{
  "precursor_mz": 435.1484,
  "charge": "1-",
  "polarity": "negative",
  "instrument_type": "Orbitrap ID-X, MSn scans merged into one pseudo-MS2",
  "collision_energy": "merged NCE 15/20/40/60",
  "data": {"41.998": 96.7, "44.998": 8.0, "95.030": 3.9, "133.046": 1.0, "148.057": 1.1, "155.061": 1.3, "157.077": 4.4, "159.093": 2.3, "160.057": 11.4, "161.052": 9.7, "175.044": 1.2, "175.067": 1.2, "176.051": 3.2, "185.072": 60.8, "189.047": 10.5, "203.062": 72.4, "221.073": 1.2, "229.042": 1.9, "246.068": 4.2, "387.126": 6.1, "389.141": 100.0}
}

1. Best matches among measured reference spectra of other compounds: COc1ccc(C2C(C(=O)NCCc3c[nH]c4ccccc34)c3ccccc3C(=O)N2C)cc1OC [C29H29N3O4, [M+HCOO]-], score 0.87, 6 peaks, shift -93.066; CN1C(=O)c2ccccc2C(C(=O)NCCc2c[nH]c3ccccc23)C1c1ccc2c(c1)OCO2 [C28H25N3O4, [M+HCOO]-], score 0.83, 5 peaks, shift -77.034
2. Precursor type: [M+HCOO]-
3. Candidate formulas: C18H28Cl2F4 (-0.6 ppm), C22H19FN4O2 (+2.5 ppm), C14H23F5N4OS (-2.8 ppm); 61 CHNOPSFCl formulas within 5 ppm
4. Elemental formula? C22H19FN4O2
5. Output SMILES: O=C(Cn1cnc(-c2ccc(F)cc2)cc1=O)NCCc1c[nH]c2ccccc12
